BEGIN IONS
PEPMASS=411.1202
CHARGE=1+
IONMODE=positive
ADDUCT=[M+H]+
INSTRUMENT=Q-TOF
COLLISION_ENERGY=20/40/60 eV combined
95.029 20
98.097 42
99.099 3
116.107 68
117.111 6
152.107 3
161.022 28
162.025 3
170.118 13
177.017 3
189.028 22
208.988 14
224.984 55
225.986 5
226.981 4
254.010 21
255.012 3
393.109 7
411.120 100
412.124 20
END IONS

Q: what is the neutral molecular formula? C16H21F3N2O5S. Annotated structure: CC1CN(C(=O)CCNS(=O)(=O)c2ccc(OC(F)(F)F)cc2)CC(C)O1. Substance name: N-[3-(2,6-dimethylmorpholin-4-yl)-3-oxopropyl]-4-(trifluoromethoxy)benzene-1-sulfonamide.
